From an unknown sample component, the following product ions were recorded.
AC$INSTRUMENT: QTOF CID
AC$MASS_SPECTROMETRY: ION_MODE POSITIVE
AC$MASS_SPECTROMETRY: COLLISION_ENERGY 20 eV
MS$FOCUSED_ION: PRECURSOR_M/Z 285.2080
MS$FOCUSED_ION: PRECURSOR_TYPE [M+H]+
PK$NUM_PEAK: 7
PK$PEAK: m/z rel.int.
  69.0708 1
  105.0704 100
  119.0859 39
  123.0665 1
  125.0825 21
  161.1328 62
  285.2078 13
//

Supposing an [M+H]+ ion, M works out to 285.2080 - 1.0073 = 284.2007 Da.
Tolerance 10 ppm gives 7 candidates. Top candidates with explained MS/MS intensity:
C14H25FN4O -1.8 ppm, 99%
C17H24N4 +2.2 ppm, 99%
C7H22F2N10 +3.6 ppm, 90%
C11H26F2N4O2 -5.8 ppm, 28%
C14H28N4S -9.7 ppm, 99%
Result: C17H24N4 (+2.2 ppm, RDBE 8). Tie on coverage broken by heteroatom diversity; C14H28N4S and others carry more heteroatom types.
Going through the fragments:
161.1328 C12H17+, loss of C5H8N4
125.0825 C5H9N4+, loss of C12H16
119.0859 C9H11+, loss of C8H14N4
105.0704 C8H9+, loss of C9H16N4
Substructures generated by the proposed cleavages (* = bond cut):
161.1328 *C(c1ccccc1C)C(C)(C)C
125.0825 *NCc1nccc(N)n1
105.0704 *C(*)c1ccccc1C
Annotation: Cc1ccccc1C(NCc1nccc(N)n1)C(C)(C)C, C17H24N4
